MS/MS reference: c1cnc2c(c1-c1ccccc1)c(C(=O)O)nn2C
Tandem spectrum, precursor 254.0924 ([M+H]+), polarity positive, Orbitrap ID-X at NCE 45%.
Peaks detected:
Big peaks (30-100%):
254.093 [C14H12N3O2+] / 236.082 [C14H10N3O+] / 210.103 [C13H12N3+] / 208.087 [C13H10N3+] / 195.079 / 183.092 / 181.076 / 179.061 [C12H7N2+]
